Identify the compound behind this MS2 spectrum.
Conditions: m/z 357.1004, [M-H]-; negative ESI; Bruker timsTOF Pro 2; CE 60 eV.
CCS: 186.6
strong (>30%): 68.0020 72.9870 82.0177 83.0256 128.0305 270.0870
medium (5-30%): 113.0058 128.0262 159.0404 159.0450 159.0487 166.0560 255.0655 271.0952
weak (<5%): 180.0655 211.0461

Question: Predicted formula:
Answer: C15H17F3N4OS
Question: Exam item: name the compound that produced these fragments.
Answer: N-(5-ethyl-1,3,4-thiadiazol-2-yl)-2-[methyl({[4-(trifluoromethyl)phenyl]methyl})amino]acetamide
Question: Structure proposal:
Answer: CCc1nnc(NC(=O)CN(C)Cc2ccc(C(F)(F)F)cc2)s1
